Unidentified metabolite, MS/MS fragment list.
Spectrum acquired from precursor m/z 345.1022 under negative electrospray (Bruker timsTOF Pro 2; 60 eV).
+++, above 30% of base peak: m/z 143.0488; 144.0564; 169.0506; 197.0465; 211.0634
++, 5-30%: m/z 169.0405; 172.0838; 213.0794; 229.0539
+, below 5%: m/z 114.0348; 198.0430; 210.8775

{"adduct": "[M-H]-", "formula": "C16H18N4O3S", "smiles": "C(=O)(c1cccc(-c2ncn[nH]2)c1)N1CCSCC1C(=O)OCC"}
